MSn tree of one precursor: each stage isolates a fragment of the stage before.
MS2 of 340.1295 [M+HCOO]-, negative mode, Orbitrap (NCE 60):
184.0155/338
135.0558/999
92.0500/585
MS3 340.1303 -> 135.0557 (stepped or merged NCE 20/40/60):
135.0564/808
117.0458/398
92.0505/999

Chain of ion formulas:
C18H18N3O4- -(C11H11NO3)-> C7H7N2O-
FORMULA	C17H17N3O2
SMILES	NC(=O)c1ccc(NC(=O)N2CCc3ccccc3C2)cc1
